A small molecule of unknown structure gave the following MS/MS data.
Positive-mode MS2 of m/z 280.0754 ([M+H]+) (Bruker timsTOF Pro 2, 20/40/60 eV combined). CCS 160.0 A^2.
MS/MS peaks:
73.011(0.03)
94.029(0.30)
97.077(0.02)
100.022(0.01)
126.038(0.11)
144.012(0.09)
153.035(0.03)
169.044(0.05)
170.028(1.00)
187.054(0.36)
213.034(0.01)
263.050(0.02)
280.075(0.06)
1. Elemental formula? C12H13N3O3S
2. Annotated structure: Cc1nc(C(C)NC(=O)c2ccc[nH]2)sc1C(=O)O
